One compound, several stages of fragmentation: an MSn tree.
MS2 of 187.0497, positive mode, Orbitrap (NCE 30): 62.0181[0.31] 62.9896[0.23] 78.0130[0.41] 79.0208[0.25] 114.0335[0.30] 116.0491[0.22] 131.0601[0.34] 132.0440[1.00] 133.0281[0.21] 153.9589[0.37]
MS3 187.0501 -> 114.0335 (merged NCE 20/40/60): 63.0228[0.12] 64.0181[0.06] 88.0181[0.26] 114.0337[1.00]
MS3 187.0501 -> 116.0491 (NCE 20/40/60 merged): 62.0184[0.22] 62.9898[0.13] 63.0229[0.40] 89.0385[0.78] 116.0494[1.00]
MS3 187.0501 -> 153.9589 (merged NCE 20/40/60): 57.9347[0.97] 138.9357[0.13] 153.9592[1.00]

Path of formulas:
C10H7N2O2+ -(C2H3NO2)-> C8H4N+
C10H7N2O2+ -(C2HNO2)-> C8H6N+
Anyone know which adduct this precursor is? [M+H-H2O]+. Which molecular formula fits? C10H8N2O3. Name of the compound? 5-oxo-4-phenyl-4,5-dihydro-1H-pyrazole-3-carboxylic acid. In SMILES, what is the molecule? C1(c2ccccc2)C(=O)NN=C1C(=O)O.
